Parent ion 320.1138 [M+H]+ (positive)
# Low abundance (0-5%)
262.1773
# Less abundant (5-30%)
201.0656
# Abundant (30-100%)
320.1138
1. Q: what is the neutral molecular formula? C17H13N5O2
2. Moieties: benzene ring; pyridine; imidazole
3. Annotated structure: Cc1c[nH]c(=O)n1-c1ccc(-c2nc(-c3cccnc3)no2)cc1
4. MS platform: Orbitrap ID-X
5. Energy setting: 20% (normalized)
